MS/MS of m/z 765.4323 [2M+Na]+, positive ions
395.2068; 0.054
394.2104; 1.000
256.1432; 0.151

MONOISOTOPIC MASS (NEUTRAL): 371.2209. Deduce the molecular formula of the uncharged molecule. C21H29N3O3. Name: N-[2-(4-benzylpiperazin-1-yl)-2-oxoethyl]-6-oxaspiro[2.5]octane-1-carboxamide. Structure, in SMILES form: O=C(NCC(=O)N1CCN(Cc2ccccc2)CC1)C1CC12CCOCC2. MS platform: Bruker timsTOF Pro 2. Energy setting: 60 eV. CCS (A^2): 283.1.
